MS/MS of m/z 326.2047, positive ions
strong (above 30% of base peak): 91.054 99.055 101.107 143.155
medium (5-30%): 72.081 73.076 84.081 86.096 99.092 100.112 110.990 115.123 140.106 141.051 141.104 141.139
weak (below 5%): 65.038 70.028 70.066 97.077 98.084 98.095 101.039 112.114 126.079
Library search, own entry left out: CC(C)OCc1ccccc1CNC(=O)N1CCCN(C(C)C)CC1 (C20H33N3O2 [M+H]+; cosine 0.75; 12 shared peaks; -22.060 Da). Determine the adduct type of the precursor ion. [M+H]+. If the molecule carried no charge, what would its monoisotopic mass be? 325.1966. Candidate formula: C17H25F2N3O. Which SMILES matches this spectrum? c1(C(NC(=O)N2CCCN(C(C)C)CC2)C(F)F)ccccc1. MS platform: Bruker timsTOF Pro 2. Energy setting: 60 eV. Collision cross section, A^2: 175.0.
